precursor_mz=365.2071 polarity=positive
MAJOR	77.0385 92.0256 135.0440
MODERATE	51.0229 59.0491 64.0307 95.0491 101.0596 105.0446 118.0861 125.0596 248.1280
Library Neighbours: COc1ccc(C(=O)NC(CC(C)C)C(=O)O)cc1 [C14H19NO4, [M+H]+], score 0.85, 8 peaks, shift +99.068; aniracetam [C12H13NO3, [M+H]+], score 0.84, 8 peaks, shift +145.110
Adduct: [M+H]+
Candidate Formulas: C19H28N2O5 (0.0 ppm), C15H24F4N6 (-0.1 ppm), C16H29FN2O6 (-3.1 ppm), C20H29FN2OS (+3.7 ppm); 22 CHNOPSFCl formulas within 5 ppm
Formula: C19H28N2O5
Diagnostic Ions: 135.0440 = methylenedioxybenzyl or methoxybenzoyl; 77.0385 = phenyl
Smiles: O=C(NC(CC(C)C)C(=O)NCCCC(=O)OC)c1ccc(OC)cc1
Instrument: Orbitrap ID-X, MSn scans merged into one pseudo-MS2
Collision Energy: merged NCE 15/20/40/60
